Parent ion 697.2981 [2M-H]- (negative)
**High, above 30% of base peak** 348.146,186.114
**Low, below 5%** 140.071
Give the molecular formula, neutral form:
C18H23NO6
Which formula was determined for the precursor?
C36H45N2O12-
Write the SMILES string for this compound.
CCOC1CC(NC(=O)Cc2ccc3c(c2)OCO3)(C(=O)O)C1(C)C
Structure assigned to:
1-[2-(1,3-dioxaindan-5-yl)acetamido]-3-ethoxy-2,2-dimethylcyclobutane-1-carboxylic acid
Instrument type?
Bruker timsTOF Pro 2
CE:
stepped 20/40/60 eV
Collision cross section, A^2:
260.1
